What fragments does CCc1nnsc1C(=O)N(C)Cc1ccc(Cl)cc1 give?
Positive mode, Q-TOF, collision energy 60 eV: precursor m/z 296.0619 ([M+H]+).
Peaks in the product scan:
# +++ over 30%
125.016 [C5H5N2S+]
# ++ 5 to 30%
89.039 [C7H5+] 99.000 [C3H3N2S+]
